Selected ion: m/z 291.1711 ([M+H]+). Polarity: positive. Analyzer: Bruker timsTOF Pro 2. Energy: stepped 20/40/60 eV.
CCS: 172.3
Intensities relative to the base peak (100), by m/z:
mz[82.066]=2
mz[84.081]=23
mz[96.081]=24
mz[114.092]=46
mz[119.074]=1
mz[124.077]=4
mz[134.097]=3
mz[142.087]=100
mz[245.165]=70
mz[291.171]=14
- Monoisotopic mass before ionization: 290.1630
- Formula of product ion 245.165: C15H21N2O+
- Proposed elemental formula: C16H22N2O3
- Propose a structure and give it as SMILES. Cc1cc(C)cc(NC(=O)CN2CCCC2(C)C(=O)O)c1
- Name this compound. 1-{[(3,5-dimethylphenyl)carbamoyl]methyl}-2-methylpyrrolidine-2-carboxylic acid
